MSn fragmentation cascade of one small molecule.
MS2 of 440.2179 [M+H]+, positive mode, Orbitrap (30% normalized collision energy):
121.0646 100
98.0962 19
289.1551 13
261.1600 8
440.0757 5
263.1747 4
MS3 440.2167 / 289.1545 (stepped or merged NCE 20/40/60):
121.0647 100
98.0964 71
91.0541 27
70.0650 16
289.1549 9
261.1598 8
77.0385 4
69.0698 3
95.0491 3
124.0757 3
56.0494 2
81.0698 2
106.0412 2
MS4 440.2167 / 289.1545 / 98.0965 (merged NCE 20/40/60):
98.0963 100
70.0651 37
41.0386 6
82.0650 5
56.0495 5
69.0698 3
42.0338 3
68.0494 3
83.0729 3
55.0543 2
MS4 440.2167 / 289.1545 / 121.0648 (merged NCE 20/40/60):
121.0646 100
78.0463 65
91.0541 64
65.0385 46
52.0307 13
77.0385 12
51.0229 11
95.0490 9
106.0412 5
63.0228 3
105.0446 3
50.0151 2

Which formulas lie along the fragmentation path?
C24H30N3O5+, minus C8H9NO2 gives C16H21N2O3+, minus C10H9NO3 gives C6H12N+
C24H30N3O5+, minus C8H9NO2 gives C16H21N2O3+, minus C8H12N2O2 gives C8H9O+
Provide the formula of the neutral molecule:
C24H29N3O5
What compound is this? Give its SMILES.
COc1cccc(CNC(=O)C2(C)CCCN(C(=O)Nc3ccc4c(c3)OCCO4)C2)c1
Which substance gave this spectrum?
N1-(2,3-DIHYDRO-1,4-BENZODIOXIN-6-YL)-N3-[(3-METHOXYPHENYL)METHYL]-3-METHYLPIPERIDINE-1,3-DICARBOXAMIDE
